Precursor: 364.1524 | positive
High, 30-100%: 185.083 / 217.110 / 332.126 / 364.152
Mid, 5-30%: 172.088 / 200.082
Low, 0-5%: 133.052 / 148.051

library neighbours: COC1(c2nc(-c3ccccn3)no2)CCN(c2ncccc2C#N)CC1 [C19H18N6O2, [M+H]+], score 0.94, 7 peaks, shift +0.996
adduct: [M+H]+
neutral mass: 363.1444
formula: C18H17N7O2
fragments: 332.126 C17H14N7O+; 217.110 C11H13N4O+; 200.082 C11H10N3O+; 185.083 C10H9N4+; 172.088 C10H10N3+
name: 3-{4-methoxy-4-[3-(pyridin-2-yl)-1,2,4-oxadiazol-5-yl]piperidin-1-yl}pyrazine-2-carbonitrile
smiles: COC1(c2nc(-c3ccccn3)no2)CCN(c2nccnc2C#N)CC1
instrument: Bruker timsTOF Pro 2
collision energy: 20 eV
ccs: 179.8
